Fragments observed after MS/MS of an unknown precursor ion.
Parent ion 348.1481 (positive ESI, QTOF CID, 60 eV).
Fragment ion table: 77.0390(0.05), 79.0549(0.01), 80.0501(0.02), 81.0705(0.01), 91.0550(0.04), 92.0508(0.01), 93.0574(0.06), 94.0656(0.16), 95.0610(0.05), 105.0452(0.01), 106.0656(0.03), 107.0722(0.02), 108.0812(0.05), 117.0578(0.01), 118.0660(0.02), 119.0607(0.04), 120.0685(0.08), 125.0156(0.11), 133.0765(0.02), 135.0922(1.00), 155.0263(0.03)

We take [M+H]+, so the intact neutral weighs 348.1481 - 1.0073 = 347.1408 Da.
Mass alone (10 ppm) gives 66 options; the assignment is C18H22ClN3O2, error +2.2 ppm, RDBE 9.
Interpretation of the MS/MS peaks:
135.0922 C8H11N2+, loss of C10H12ClNO2
125.0156 C7H6Cl+, loss of C11H17N3O2; chlorobenzyl
120.0685 C7H8N2+, loss of C11H15ClNO2
108.0812 C7H10N+, loss of C11H13ClN2O2
94.0656 C6H8N+, loss of C12H15ClN2O2
93.0574 C6H7N+, loss of C12H16ClN2O2
77.0390 C6H5+, loss of C12H18ClN3O2; phenyl
Proposed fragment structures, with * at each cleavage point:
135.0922 *C1CCCc2c1cnn2C
125.0156 *Cc1c(*)cccc1Cl
120.0685 *C1CCCc2c1cnn2*
So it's COc1cccc(Cl)c1CC(=O)N(C)C1CCCc2c1cnn2C, which fits C18H22ClN3O2.
Stereo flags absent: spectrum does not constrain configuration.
